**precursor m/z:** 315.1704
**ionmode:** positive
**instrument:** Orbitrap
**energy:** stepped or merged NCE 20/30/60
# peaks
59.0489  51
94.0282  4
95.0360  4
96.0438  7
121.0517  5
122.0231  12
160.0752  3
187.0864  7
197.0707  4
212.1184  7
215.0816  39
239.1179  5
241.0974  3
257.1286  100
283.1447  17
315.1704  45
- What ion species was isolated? [M+H]+
- Monoisotopic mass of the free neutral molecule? 314.1630
- PRECURSOR_FORMULA: C18H23N2O3+
- Assign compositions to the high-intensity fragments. 283.1447 C17H19N2O2+, 257.1286 C15H17N2O2+, 215.0816 C12H11N2O2+, 122.0231 C6H4NO2+, 59.0489 C3H7O+
- Give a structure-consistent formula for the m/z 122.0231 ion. C6H4NO2+
- Precursor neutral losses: CH4O (methanol) to 283.1447
- Write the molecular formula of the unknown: C18H22N2O3
- Sum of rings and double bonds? 9
- Substructure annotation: amide, methoxy, benzene ring, pyridine
- Structure, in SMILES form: O(C)CCOc1cc(C(=O)Nc2ccccc2C(C)C)ccn1
